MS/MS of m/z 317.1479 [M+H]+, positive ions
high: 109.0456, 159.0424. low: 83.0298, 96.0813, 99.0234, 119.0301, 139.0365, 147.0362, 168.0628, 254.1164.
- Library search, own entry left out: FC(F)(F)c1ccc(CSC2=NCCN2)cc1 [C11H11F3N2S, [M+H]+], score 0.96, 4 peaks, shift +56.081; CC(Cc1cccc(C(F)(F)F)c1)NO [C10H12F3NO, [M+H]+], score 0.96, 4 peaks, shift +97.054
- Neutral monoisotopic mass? 316.1399
- Formula: C15H19F3N2O2
- Annotate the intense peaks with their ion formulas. 159.0424 C8H6F3+
- Proposed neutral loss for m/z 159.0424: C7H14N2O2
- Unsaturation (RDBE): 6
- Assigned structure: NC(=O)CC1(O)CCCN(Cc2ccccc2C(F)(F)F)C1
- MS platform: Bruker timsTOF Pro 2
- Energy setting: 60 eV
- CCS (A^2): 163.2
